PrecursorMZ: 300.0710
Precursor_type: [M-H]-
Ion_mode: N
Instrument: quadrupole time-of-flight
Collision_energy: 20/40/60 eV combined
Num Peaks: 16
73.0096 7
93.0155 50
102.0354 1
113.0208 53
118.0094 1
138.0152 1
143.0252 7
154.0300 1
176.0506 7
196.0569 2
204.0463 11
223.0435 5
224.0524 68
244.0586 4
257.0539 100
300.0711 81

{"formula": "C14H9F2N5O", "smiles": "O=C(Nc1ccccc1-c1nn[nH]n1)c1cc(F)ccc1F"}
